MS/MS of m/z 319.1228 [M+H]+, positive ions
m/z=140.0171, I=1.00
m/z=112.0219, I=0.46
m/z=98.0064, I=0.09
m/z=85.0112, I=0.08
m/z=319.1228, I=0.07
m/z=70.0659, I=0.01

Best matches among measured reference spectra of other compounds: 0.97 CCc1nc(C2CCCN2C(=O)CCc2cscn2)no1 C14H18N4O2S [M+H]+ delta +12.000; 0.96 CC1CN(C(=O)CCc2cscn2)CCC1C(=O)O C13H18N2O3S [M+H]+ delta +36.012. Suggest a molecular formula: C15H18N4O2S. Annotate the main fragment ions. 140.0171 C6H6NOS+, 112.0219 C5H6NS+, 98.0064 C4H4NS+. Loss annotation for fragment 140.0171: C9H13N3O. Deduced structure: O=C(CCc1cscn1)N1CCCC1c1noc(C2CC2)n1. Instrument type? Bruker timsTOF Pro 2. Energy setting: 20/40/60 eV combined. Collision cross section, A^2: 175.9.
